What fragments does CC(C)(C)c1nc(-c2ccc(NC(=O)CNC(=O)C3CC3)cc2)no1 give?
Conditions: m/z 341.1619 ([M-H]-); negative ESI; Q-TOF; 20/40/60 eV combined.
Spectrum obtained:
         Mass abundance [%]    Annotation
      124.040            11      C6H6NO2-
      130.041             5       C7H4N3-
      131.049            83
      158.036            76      C8H4N3O-
      216.114            36    C12H14N3O-
      256.097             9
      341.163           100   C18H21N4O3-
